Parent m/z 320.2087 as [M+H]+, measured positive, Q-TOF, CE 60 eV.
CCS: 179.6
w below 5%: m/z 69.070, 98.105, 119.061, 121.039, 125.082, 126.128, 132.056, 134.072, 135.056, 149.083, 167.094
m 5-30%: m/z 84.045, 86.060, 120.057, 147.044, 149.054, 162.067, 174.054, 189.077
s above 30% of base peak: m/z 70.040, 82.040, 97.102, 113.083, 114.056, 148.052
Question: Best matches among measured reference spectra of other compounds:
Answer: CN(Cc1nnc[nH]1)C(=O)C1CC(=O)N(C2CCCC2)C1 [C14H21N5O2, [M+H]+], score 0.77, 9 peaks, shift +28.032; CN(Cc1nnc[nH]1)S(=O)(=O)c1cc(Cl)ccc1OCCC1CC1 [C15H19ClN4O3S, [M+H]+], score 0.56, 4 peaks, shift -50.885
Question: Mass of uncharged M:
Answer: 319.2008
Question: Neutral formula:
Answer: C16H25N5O2
Question: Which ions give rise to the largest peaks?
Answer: 148.052 C7H6N3O+; 114.056 C5H8NO2+; 113.083 C4H9N4+; 82.040 C3H4N3+; 70.040 C2H4N3+
Question: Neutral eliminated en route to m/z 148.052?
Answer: C9H20N2O
Question: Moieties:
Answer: amide; lactam
Question: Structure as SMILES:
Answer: CC1CCC(N2CC(C(=O)N(C)Cc3nnc[nH]3)CC2=O)CC1
